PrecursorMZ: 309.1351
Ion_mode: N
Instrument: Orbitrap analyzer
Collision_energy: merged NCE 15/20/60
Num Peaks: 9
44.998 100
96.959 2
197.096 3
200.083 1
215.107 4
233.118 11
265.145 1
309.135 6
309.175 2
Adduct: [M+HCOO]-
Formula: C15H20O4
Precursor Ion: C16H21O6-
Np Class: Terpenoids > Sesquiterpenoids > Illudane sesquiterpenoids
Name: (3S,6S,7R)-illudin S
Smiles: C(O)C1(C)C=C2C(=O)C(C)(O)C3(CC3)C(C)=C2C1O
Main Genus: Omphalotus
